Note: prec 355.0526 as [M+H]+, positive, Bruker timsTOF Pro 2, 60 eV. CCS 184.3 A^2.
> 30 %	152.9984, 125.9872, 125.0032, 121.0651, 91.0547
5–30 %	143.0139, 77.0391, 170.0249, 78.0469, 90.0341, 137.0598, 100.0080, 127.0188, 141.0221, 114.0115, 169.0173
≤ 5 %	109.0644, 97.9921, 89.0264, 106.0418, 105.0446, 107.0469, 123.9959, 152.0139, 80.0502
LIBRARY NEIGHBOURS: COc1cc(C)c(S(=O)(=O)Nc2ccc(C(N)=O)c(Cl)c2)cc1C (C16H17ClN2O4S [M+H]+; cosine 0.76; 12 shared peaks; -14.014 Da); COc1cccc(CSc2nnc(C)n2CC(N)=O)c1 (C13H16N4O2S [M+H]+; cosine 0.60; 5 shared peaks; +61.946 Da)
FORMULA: C15H15ClN2O4S
DIAGNOSTIC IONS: 77.0391 = phenyl
GROUPS: amide; methoxy; aniline nitrogen; sulfonamide; benzene ring; aryl chloride
SMILES: COc1ccc(S(=O)(=O)Nc2ccc(C(N)=O)c(Cl)c2)c(C)c1
